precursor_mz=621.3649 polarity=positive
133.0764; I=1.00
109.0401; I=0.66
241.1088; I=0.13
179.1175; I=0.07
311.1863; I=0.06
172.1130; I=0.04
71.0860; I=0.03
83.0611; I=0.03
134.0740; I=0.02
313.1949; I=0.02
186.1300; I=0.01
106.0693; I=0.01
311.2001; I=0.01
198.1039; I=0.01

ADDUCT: [2M+H]+
NEUTRAL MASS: 310.1794
FORMULA: C18H22N4O
FRAGMENTS: 241.1088 C13H13N4O+; 133.0764 C8H9N2+; 109.0401 C5H5N2O+
SMILES: N#CCc1ccccc1NC(=O)c1cnn(C(CC)CC)c1C
INSTRUMENT: Bruker timsTOF Pro 2
COLLISION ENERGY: 60 eV
CCS: 251.3
